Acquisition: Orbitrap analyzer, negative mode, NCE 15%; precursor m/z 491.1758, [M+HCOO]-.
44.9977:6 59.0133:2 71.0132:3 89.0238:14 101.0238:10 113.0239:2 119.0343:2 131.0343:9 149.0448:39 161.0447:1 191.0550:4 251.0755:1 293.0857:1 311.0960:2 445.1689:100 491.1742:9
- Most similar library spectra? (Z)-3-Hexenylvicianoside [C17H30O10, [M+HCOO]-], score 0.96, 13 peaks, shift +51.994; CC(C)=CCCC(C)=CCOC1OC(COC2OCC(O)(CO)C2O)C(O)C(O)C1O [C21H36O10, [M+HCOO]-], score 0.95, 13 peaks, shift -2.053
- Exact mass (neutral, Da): 446.1788
- Composition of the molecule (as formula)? C20H30O11
- Annotate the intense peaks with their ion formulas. 445.1689 C20H29O11-, 149.0448 C5H9O5-, 89.0238 C3H5O3-
- State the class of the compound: Organooxygen compounds / Carbohydrates and carbohydrate conjugates
- Natural-product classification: Shikimates and Phenylpropanoids > Phenylethanoids (C6-C2)
- Resolved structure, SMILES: OC1C(OCCc2ccc(OC)cc2)OC(COC2OCC(O)C(O)C2O)C(O)C1O
- Name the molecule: 2-(4-methoxyphenyl)ethyl 6-O-a-L-arabinopyranosyl-b-D-glucopyranoside
- Taxonomic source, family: Crassulaceae
